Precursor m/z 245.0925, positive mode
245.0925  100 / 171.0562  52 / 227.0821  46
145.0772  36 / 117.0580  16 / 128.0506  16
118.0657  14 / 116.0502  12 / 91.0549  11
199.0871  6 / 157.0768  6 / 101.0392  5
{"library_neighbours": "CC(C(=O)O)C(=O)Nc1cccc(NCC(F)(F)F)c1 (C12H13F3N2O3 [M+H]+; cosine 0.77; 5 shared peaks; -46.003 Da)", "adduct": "[M+H]+", "candidate_formulas": "C5H14ClFN6O2 (+0.6 ppm), C6H18ClN4O2P (-1.5 ppm), C13H12N2O3 (+1.8 ppm), C8H13ClN6O (+5.3 ppm); 21 CHNOPSFCl formulas within 10 ppm", "formula": "C13H12N2O3", "fragments": "227.0821 C13H11N2O2+; 199.0871 C12H11N2O+; 171.0562 C10H7N2O+; 145.0772 C9H9N2+; 128.0506 C9H6N+", "smiles": "c1(NC(=O)CCC(=O)O)cnc2ccccc2c1", "instrument": "Bruker timsTOF Pro 2", "collision_energy": "stepped 20/40/60 eV", "ccs": "154.3"}
